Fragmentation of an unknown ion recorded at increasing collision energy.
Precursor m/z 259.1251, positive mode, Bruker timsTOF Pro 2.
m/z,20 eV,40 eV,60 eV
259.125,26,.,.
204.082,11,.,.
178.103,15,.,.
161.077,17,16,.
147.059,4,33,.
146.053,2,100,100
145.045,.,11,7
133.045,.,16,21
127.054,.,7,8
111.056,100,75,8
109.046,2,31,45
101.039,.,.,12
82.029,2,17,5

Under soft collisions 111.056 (C5H7N2O+) leads; under hard collisions 146.053 (C10H7F+) leads.
Question: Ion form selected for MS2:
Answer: [M+H]+
Question: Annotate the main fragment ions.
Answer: 204.082 C12H11FNO+; 178.103 C11H13FN+; 161.077 C11H10F+; 146.053 C10H7F+; 145.045 C10H6F+; 133.045 C9H6F+; 111.056 C5H7N2O+; 109.046 C7H6F+
Question: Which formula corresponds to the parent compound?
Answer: C15H15FN2O
Question: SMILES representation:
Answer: C#CCNC(=O)N1CC=C(c2ccc(F)cc2)CC1
Question: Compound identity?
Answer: 4-(4-fluorophenyl)-N-(prop-2-yn-1-yl)-1,2,3,6-tetrahydropyridine-1-carboxamide
